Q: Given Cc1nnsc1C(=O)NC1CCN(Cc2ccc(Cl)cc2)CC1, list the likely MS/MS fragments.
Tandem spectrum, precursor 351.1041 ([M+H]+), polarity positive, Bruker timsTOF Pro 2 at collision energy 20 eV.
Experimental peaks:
Dominant [>30%] | 208.0893 [C12H15ClN+], 125.0158 [C7H6Cl+]
Intermediate [5-30%] | 323.0986, 351.1042 [C16H20ClN4OS+], 206.0735 [C12H13ClN+]
Collision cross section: 184.2
